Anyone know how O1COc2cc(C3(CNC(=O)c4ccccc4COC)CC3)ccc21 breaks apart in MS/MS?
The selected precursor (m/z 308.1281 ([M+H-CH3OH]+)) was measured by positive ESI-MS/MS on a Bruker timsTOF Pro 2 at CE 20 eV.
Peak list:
peaks <- data.frame(m_z = c(308.1278, 175.0755, 147.0446, 145.0649, 134.0601, 117.0692),
  relInt = c(63, 100, 29, 16, 52, 5))
Ion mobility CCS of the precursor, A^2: 170.8
